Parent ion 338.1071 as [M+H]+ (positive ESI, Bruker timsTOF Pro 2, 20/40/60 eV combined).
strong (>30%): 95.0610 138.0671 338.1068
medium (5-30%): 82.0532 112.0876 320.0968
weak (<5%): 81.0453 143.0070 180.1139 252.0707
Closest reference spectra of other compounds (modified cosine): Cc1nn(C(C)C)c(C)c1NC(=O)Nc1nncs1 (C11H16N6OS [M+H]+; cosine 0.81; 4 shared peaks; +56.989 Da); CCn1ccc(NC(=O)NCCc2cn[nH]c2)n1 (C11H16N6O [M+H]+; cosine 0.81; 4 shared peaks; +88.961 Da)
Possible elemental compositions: C16H17ClFN3O2 (+1.5 ppm), C13H21Cl2F4N (+3.3 ppm), C9H22ClF2N5S2 (+7.4 ppm); 72 CHNOPSFCl formulas within 10 ppm
Neutral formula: C16H17ClFN3O2
What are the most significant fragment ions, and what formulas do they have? 320.0968 C16H16ClFN3O+; 112.0876 C5H10N3+; 82.0532 C4H6N2+
What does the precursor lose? H2O (water) to 320.0968
Anyone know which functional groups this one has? amide; benzene ring; imidazole; aryl fluoride; aryl chloride
Structure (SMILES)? c1(Cl)ccc(C2OCCC2C(=O)NCCc2ncc[nH]2)cc1F
